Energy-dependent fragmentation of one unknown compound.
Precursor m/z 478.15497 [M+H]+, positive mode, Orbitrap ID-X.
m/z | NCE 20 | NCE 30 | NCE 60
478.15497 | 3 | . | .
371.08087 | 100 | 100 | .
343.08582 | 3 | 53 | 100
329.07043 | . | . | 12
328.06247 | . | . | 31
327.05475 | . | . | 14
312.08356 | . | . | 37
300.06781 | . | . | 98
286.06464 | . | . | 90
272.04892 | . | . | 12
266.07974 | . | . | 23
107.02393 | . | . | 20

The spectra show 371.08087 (C17H15N4O4S+) as the strongest signal at low energy, with 343.08582 (C16H15N4O3S+) taking its place at high energy.
fragments	371.08087 C17H15N4O4S+, 343.08582 C16H15N4O3S+, 329.07043 C15H13N4O3S+, 327.05475 C15H11N4O3S+
formula	C24H23N5O4S
smiles	c1(=O)n(C)c(=O)c2c(SCC(=O)Nc3ccccc3C)nc(-c3ccccc3OC)nc2n1C
